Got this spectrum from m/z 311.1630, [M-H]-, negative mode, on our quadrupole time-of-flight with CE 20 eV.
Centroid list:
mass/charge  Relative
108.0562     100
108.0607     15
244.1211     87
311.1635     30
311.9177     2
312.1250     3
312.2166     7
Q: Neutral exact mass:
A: 312.1699
Q: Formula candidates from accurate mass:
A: C13H29O6P (+0.3 ppm), C13H29FN2OS2 (-0.8 ppm), C16H20N6O (+1.3 ppm), C21H22F2 (+4.2 ppm), C18H26F2S (-6.6 ppm); 30 CHNOPSFCl formulas within 10 ppm
Q: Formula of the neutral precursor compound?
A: C16H20N6O
Q: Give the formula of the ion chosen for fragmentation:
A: C16H19N6O-
Q: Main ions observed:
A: 244.1211 C12H14N5O-, 108.0562 C5H6N3-
Q: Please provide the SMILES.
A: c1(C(NC(=O)c2ccccc2)C(C)C)nnn(CCCC#N)n1
